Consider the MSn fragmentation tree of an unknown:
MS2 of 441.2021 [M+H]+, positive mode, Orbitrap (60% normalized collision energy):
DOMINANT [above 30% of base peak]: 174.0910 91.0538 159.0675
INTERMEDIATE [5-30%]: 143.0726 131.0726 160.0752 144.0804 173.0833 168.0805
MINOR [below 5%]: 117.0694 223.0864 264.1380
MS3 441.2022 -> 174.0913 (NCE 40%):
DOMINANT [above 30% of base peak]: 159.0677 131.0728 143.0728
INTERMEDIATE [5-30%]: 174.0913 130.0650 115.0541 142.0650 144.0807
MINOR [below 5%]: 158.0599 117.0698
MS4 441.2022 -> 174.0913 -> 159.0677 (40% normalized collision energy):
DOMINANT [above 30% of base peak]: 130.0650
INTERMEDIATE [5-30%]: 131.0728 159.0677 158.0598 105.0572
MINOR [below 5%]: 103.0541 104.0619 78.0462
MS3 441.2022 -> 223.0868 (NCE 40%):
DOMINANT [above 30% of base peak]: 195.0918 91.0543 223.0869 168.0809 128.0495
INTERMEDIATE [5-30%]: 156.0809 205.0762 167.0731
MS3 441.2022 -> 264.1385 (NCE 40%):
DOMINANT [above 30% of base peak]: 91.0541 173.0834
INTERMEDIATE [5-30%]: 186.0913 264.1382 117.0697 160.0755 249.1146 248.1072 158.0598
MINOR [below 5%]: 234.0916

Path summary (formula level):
C25H25N6O2+ -(C14H13N5O)-> C11H12NO+ -(CH3)-> C10H9NO+
From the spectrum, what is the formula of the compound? C25H24N6O2. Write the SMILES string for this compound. c1ccccc1Cn1nnc(C(=O)NCCc2c[nH]c3ccc(OC)cc23)c1-n1cccc1.
